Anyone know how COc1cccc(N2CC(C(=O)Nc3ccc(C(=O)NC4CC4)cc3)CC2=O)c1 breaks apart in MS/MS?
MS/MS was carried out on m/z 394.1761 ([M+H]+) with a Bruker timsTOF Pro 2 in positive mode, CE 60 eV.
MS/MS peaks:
* 120.045: 100
* 136.076: 53
* 174.055: 29
* 121.029: 28
* 92.050: 17
* 108.057: 14
* 132.045: 7
* 77.039: 5
Collision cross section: 199.9
